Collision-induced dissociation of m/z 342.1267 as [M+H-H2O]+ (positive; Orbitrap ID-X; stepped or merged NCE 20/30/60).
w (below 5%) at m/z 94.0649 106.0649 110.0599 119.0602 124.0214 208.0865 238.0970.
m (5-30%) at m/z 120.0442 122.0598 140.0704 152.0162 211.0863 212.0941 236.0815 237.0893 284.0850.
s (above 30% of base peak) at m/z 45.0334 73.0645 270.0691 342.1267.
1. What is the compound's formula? C18H21N3O3S
2. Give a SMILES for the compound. [nH]1c([S+]([O-])Cc2nccc(OCCCOC)c2C)nc2ccccc12
3. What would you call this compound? Rabeprazole
